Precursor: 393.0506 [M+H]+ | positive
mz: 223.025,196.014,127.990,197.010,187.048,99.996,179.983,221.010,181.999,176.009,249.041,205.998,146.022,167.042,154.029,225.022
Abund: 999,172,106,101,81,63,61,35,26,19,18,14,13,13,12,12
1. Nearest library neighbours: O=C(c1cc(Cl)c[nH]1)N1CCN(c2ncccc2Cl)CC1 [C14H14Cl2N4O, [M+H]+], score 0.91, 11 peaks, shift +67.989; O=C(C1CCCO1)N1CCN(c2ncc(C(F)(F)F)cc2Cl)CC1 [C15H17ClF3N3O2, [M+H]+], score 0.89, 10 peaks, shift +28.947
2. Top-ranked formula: C15H13Cl2F3N4O
3. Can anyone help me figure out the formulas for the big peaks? 223.025 C8H7ClF3N2+; 197.010 C6H5ClF3N2+; 127.990 C5H3ClNO+
4. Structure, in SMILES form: O=C(c1cc(Cl)c[nH]1)N1CCN(c2ncc(C(F)(F)F)cc2Cl)CC1
5. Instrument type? Bruker timsTOF Pro 2
6. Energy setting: 60 eV
7. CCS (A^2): 181.2
